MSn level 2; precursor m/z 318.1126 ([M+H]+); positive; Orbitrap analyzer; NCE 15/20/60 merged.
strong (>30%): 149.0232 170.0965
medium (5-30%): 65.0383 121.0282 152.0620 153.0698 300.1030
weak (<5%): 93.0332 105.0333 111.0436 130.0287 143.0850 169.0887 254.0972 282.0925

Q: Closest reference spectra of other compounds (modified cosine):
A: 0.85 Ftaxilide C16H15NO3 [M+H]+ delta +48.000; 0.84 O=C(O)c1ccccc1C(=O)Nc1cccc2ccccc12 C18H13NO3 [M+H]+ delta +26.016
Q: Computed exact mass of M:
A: 317.1052
Q: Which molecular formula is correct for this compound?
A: C20H15NO3
Q: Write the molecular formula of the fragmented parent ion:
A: C20H16NO3+
Q: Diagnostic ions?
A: 105.0333 = benzoyl
Q: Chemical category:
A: Benzene and substituted derivatives / Anilides
Q: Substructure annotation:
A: carboxylic acid, amide, benzene ring
Q: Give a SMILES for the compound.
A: O=C(O)c1ccccc1C(=O)Nc1ccc(-c2ccccc2)cc1
Q: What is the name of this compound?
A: Kartogenin
